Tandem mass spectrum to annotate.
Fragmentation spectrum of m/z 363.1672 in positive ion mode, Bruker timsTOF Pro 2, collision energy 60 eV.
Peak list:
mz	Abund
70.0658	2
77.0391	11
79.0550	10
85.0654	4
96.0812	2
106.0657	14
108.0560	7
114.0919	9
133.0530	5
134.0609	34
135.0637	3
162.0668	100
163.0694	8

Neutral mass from [M+H]+: 363.1672 - 1.0073 = 362.1599 Da.
How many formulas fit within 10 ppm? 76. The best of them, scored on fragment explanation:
C10H22N10O3S +0.6 ppm, 100%
C14H23FN4O6 -0.7 ppm, 100%
C15H27N2O6P -2.1 ppm, 100%
C17H22N4O5 +2.5 ppm, 100%
Coverage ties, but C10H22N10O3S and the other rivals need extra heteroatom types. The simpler C17H22N4O5 is right (+2.5 ppm; RDBE 9).
Assigned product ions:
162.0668 C8H8N3O+, loss of C9H15NO4
134.0609 C8H8NO+, loss of C9H15N3O4
114.0919 C6H12NO+, loss of C11H11N3O4
108.0560 C5H6N3+, loss of C12H17NO5
106.0657 C7H8N+, loss of C10H15N3O5
85.0654 C5H9O+, loss of C12H14N4O4
Structural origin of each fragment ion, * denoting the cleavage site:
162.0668 *Cc1c(C)[nH]c2ccnn2c1=O
114.0919 *CN(*)CC1CCCO1
85.0654 *CC1CCCO1
The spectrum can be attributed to 3-(2-{5-methyl-7-oxo-4H,7H-pyrazolo[1,5-a]pyrimidin-6-yl}-N-[(oxolan-2-yl)methyl]acetamido)propanoic acid, C17H22N4O5, Cc1[nH]c2ccnn2c(=O)c1CC(=O)N(CCC(=O)O)CC1CCCO1.
